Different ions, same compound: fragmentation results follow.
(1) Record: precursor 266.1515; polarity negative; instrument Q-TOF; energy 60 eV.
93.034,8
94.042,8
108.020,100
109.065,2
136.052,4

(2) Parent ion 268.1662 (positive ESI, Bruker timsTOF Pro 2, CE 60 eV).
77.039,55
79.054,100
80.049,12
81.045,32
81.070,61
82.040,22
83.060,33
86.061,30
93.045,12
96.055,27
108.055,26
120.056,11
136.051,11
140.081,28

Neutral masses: 267.1588 from 266.1515 as [M-H]-, 267.1589 from 268.1662 as [M+H]+.
{"formula": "C13H21N3O3", "fragments": "from the [M+H]+ precursor, 83.060 C4H7N2+, 81.070 C6H9+, 81.045 C4H5N2+, 79.054 C6H7+, 77.039 C6H5+", "smiles": "COCCn1cc(NC(=O)C2CCOC(C)C2)cn1", "name": "N-[1-(2-methoxyethyl)-1H-pyrazol-4-yl]-2-methyloxane-4-carboxamide"}
